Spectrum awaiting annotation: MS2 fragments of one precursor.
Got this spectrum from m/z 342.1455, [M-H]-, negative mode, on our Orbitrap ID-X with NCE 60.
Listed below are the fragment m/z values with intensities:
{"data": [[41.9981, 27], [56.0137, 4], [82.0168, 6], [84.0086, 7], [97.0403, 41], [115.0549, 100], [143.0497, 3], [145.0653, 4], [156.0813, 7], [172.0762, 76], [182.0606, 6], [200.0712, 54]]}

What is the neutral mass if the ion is [M-H]-? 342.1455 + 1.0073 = 343.1528 Da.
Mass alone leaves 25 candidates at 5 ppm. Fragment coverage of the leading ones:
C18H21N3O4 -1.3 ppm, 100%
C12H22N7O3P +1.8 ppm, 98%
C11H18FN9O3 +3.2 ppm, 100%
C17H24F2NO2P +4.4 ppm, 84%
Tied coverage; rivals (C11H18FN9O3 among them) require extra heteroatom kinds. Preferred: C18H21N3O4, -1.3 ppm, RDBE 10.
Observed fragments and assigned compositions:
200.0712 C12H10NO2-, loss of C6H10N2O2
182.0606 C12H8NO-, loss of C6H12N2O3
172.0762 C11H10NO-, loss of C7H10N2O3
156.0813 C11H10N-, loss of C7H10N2O4
115.0549 C9H7-, loss of C9H13N3O4
97.0403 C4H5N2O-, loss of C14H15NO3
84.0086 C3H2NO2-, loss of C15H18N2O2
82.0168 C3H2N2O-, loss of C15H18NO3
41.9981 CNO-, loss of C17H20N2O3; cyanate
Match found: C18H21N3O4 / COC(=O)C(Cc1c[nH]n(C)c1=O)NC(=O)C1Cc2ccccc2C1
